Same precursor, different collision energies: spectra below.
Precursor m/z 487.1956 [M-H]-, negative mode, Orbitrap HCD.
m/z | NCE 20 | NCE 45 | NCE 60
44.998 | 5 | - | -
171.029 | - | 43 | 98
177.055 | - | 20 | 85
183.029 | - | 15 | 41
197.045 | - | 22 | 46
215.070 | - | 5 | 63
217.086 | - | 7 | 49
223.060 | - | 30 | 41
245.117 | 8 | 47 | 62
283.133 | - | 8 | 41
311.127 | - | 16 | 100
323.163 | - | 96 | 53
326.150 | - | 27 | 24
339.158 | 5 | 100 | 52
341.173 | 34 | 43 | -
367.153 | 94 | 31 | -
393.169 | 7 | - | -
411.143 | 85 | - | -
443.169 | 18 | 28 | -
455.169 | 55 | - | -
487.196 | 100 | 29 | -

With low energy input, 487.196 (C26H31O9-) is the prominent product ion; with high energy input, 311.127 (C19H19O4-) is.
{"formula": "C26H32O9", "class": "Lipids and lipid-like molecules > Steroids and steroid derivatives > Steroid lactones", "smiles": "C=C1CC2C3(C)C(=C(O)C(=O)C2(C)C2(C(=O)OC)C(=O)C(C)OC(=O)C12C)C(C)(C)C(=O)CC3O"}
